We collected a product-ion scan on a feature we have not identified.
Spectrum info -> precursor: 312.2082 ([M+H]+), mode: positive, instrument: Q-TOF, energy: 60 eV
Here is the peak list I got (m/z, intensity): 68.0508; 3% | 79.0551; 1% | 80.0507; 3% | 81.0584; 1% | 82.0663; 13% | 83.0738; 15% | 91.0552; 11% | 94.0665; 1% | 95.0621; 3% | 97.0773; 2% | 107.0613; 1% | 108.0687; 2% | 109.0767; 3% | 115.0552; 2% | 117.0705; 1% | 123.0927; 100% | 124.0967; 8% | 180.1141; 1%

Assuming [M+H]+, what neutral mass results? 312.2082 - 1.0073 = 311.2009 Da.
Accurate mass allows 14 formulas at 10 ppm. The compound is C19H25N3O (+3.7 ppm, 9 rings plus double bonds).
Assigned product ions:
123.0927 C7H11N2+, loss of C12H15NO
91.0552 C7H7+, loss of C12H19N3O
83.0738 C5H9N+, loss of C14H17N2O
82.0663 C5H8N+, loss of C14H18N2O
80.0507 C5H6N+, loss of C14H20N2O
Fragment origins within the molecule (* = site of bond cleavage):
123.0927 *C(C)c1c(C)n[nH]c1C
83.0738 *N1CC(*)(CC)C1
82.0663 *N1CC(*)(CC)C1
80.0507 *N1CC(*)(CC)C1
Answer: C19H25N3O, Cc1[nH]nc(C)c1C(C)C(=O)N1CC(CC)(c2ccccc2)C1
